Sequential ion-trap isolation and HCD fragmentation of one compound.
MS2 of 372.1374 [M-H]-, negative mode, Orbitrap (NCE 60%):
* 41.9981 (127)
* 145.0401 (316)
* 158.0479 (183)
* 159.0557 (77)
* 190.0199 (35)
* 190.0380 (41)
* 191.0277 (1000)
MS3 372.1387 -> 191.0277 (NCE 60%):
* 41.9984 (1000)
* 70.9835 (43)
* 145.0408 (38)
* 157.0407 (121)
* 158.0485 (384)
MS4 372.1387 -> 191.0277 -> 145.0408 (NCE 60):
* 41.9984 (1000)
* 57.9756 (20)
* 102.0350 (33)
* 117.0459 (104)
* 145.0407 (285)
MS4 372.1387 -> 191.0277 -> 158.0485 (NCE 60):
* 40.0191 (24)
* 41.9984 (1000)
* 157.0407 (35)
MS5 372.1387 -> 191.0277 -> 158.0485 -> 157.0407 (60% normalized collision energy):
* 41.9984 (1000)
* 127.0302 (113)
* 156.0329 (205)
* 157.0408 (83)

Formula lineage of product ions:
C19H22N3O3S- -(C10H15NO2)-> C9H7N2OS- -(CH2S)-> C8H5N2O-
C19H22N3O3S- -(C10H15NO2)-> C9H7N2OS- -(HS)-> C9H6N2O- -(H)-> C9H5N2O-
FORMULA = C19H23N3O3S
SMILES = O=C(CCSCc1nc(=O)c2ccccc2[nH]1)N1C2CCC1CC(O)C2
NAME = 2-{[(3-{3-hydroxy-8-azabicyclo[3.2.1]octan-8-yl}-3-oxopropyl)sulfanyl]methyl}-3,4-dihydroquinazolin-4-one
